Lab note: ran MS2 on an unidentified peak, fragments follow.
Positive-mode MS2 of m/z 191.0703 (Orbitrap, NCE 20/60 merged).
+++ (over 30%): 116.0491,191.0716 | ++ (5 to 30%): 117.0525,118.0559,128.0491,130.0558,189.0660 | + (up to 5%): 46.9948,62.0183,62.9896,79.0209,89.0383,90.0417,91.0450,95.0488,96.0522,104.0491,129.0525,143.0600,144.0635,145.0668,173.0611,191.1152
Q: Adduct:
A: [M+H-H2O]+
Q: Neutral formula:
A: C11H12O4
Q: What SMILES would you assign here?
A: COc1cccc2c1CC(C(=O)O)CO2
